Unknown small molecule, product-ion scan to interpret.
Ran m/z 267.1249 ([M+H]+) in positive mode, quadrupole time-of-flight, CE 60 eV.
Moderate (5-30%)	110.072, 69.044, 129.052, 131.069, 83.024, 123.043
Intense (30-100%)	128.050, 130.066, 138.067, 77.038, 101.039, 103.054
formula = C15H14N4O
smiles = Cc1cc(NC(=O)c2ccc3ccccc3n2)n(C)n1
